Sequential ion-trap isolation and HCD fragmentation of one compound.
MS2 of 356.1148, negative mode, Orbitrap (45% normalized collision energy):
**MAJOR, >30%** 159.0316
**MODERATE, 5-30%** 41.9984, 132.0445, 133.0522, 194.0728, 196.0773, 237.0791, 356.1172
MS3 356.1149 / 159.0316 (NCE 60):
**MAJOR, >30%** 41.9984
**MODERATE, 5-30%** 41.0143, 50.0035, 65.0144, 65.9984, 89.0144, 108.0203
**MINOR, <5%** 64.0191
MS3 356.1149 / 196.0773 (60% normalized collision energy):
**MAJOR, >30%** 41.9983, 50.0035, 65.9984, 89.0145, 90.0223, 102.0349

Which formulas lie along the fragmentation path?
C20H14N5O2-, minus C13H11NO gives C7H3N4O-
C20H14N5O2-, minus C7H4N4O gives C13H10NO-
{"adduct": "[M-H]-", "formula": "C20H15N5O2", "smiles": "n12cnnc1ccc(NC(=O)c1cccc(C(=O)Nc3ccccc3)c1)c2"}
